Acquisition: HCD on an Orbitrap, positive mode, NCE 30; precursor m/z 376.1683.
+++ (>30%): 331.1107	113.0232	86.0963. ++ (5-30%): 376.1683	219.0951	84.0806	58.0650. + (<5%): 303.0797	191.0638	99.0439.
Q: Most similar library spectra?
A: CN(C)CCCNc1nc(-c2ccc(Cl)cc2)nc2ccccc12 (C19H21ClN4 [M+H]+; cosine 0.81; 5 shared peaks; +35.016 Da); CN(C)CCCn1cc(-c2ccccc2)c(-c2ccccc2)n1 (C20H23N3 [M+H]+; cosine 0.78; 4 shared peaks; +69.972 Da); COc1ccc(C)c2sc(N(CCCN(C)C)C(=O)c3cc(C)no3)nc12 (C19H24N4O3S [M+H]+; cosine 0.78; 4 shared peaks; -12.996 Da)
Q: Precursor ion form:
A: [M+H]+
Q: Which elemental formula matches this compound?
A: C19H25N3O3S
Q: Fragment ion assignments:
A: 331.1107 C17H19N2O3S+; 113.0232 C5H5O3+; 86.0963 C5H12N+
Q: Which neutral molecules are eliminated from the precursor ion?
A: C2H7N (dimethylamine or ethylamine) to 331.1107
Q: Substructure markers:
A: 58.0650 = dimethyliminium
Q: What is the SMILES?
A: Cc1cc(C)c2nc(N(CCCN(C)C)C(=O)C3=COCCO3)sc2c1
